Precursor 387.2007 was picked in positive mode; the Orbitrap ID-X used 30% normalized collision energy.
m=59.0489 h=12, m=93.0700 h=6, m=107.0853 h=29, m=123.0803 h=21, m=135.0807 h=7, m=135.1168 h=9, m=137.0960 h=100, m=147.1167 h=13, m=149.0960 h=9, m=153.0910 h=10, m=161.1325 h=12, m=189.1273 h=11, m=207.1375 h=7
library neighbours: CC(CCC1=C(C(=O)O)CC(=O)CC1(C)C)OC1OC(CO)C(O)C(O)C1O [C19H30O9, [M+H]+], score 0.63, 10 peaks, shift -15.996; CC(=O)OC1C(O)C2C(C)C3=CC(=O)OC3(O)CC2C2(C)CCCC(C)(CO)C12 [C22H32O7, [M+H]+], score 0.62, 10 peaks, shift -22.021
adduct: [M+H]+
neutral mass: 386.1941
formula: C19H30O8
smiles: CC1=CC(=O)CC(C)(C)C1C=CC(CO)OC1OC(CO)C(O)C(O)C1O
reported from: Opuntia ficus-indica
